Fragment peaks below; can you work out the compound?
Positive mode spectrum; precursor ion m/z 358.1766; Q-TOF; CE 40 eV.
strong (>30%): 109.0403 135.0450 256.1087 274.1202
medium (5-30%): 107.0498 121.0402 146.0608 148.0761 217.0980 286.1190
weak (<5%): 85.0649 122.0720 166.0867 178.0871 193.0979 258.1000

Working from [M+H]+: M = 358.1766 - 1.0073 = 357.1693 Da.
Accurate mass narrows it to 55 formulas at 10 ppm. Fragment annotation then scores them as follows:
C12H23N9O2S -0.6 ppm, 99%
C19H23N3O4 +1.3 ppm, 100%
C13H24N7O3P +4.2 ppm, 99%
C12H20FN9O3 +5.6 ppm, 99%
C19H23N3O4 is favoured by the fragmentation data (+1.3 ppm; RDBE 10).
Fragment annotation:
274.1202 C14H16N3O3+, loss of C5H8O
256.1087 C14H14N3O2+, loss of C5H10O2
146.0608 C9H8NO+, loss of C10H16N2O3
135.0450 C8H7O2+, loss of C11H17N3O2
109.0403 C5H5N2O+, loss of C14H19NO3
Assigned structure Cc1c(C(=O)N(C)Cc2ccc(C(=O)O)cc2)cnn1C1CCOCC1; molecular formula C19H23N3O4.
